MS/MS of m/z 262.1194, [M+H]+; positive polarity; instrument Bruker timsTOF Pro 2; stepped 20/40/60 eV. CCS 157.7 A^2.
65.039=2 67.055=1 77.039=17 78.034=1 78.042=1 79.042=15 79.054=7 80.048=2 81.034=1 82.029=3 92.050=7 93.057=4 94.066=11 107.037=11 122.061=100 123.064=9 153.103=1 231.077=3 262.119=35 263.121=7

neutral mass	261.1113
formula	C13H15N3O3
rdbe	8
groups	amide, methoxy, pyridine
smiles	COc1cccc(CN(C)C(=O)c2cc(C)no2)n1
name	N-[(6-methoxypyridin-2-yl)methyl]-N,3-dimethyl-1,2-oxazole-5-carboxamide
